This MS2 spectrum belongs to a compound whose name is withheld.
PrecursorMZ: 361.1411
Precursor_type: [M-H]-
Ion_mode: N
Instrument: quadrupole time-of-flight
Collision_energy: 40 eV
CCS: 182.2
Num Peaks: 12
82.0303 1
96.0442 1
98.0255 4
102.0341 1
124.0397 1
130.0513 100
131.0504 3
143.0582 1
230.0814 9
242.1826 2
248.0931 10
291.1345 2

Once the [M-H]- adduct is accounted for, M = 361.1411 + 1.0073 = 362.1484 Da.
10 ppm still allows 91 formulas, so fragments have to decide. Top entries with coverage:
C11H22N8O4S -0.3 ppm, 99%
C18H22N2O6 +1.6 ppm, 99%
C19H18N6O2 -2.1 ppm, 99%
C16H24F2N2O3S +2.2 ppm, 100%
C10H20FN10O2P -2.4 ppm, 99%
Fragment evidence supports C18H22N2O6 and C16H24F2N2O3S equally; accepted formula C18H22N2O6 at +1.6 ppm with RDBE 9.
Assigned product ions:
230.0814 C13H12NO3-, loss of C5H9NO3
130.0513 C5H8NO3-, loss of C13H13NO3
98.0255 C4H4NO2-, loss of C14H17NO4
In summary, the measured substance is COc1ccc(CN2CC(C(=O)N3CCOC(C(=O)O)C3)CC2=O)cc1, of composition C18H22N2O6.
